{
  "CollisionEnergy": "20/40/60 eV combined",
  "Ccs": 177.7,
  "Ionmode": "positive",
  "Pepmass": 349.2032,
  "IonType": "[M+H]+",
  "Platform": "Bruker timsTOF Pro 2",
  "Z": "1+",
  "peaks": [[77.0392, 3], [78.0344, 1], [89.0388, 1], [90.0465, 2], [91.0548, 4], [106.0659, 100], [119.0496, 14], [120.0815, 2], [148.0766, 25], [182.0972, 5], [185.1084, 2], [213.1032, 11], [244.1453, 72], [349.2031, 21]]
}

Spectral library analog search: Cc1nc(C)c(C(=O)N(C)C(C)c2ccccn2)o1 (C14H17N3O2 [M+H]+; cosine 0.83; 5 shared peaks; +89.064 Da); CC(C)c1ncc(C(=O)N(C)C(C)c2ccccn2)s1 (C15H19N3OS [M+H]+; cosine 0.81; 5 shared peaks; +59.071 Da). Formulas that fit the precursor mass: C21H24N4O (+2.6 ppm), C17H32O5S (-3.2 ppm), C13H28F4N4S (-3.3 ppm), C15H29ClN4O3 (+8.9 ppm); 32 CHNOPSFCl formulas within 10 ppm. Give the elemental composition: C21H24N4O. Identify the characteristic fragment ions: 91.0548 = benzyl/tropylium; 77.0392 = phenyl. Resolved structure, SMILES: Cc1cc(C)n(Cc2cccc(C(=O)N(C)CCc3ccncc3)c2)n1.
